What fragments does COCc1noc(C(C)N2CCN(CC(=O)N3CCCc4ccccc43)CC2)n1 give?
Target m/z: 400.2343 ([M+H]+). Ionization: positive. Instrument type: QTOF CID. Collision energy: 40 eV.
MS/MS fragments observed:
> [82.0661, 7]
> [98.0849, 6]
> [112.1004, 6]
> [125.1082, 100]
> [168.1142, 9]
> [172.0770, 15]
> [239.1504, 5]
> [286.1924, 40]
CCS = 198.4
